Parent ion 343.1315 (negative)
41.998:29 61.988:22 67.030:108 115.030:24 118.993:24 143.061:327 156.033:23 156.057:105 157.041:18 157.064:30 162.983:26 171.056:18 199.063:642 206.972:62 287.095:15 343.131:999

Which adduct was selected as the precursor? [M-H]-
Possible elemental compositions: C19H16N6O (+0.6 ppm), C16H25FN2OS2 (-1.3 ppm), C11H20N8O3S (+2.5 ppm), C18H29ClS2 (-3.3 ppm), C8H19ClF2N10O (-3.5 ppm); 36 CHNOPSFCl formulas within 5 ppm
Elemental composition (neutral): C19H16N6O
Which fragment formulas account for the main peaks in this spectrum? 199.063 C10H7N4O-; 156.057 C9H6N3-; 143.061 C9H7N2-; 67.030 C3H3N2-
Putative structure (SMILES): Cc1nc(-c2cccc(NC(=O)c3ccc(-n4ccnc4)cc3)c2)n[nH]1
Instrument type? Orbitrap ID-X
Energy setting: merged NCE 20/45/60
